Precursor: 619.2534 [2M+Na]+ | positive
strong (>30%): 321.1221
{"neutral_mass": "298.1317", "formula": "C17H18N2O3", "instrument": "Bruker timsTOF Pro 2", "collision_energy": "stepped 20/40/60 eV", "ccs": "237.8"}
